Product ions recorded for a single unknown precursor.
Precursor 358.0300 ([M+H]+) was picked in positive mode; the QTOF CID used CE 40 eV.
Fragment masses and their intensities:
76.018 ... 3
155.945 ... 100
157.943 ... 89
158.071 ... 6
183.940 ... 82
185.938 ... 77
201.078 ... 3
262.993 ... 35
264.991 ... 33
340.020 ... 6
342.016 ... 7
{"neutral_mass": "357.0225", "precursor_ion": "C15H13BrN5O+", "fragments": "340.020 C15H11BrN5+, 262.993 C10H8BrN4+, 183.940 C6H3BrNO+, 158.071 C9H8N3+, 155.945 C5H3BrN+", "neutral_losses": "H2O (water) to 340.020", "formula": "C15H12BrN5O", "rdbe": "12", "groups": "amide, pyridine, pyrazole, aryl bromide", "smiles": "Cc1cc(NC(=O)c2cncc(Br)c2)n(-c2ccccn2)n1"}
